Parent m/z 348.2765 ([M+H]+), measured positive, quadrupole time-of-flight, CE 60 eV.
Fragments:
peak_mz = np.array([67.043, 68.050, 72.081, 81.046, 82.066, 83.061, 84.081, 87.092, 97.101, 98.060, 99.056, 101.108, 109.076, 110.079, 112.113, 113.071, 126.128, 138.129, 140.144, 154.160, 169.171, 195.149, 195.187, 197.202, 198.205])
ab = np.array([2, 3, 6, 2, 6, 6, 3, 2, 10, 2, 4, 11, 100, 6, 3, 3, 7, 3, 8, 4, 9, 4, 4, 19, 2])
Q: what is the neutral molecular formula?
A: C19H33N5O
Q: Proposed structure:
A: CC(NC(=O)N1CCCN(CC2CCCCC2)CC1)c1ccn(C)n1
Q: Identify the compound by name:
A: 4-(cyclohexylmethyl)-N-[1-(1-methyl-1H-pyrazol-3-yl)ethyl]-1,4-diazepane-1-carboxamide
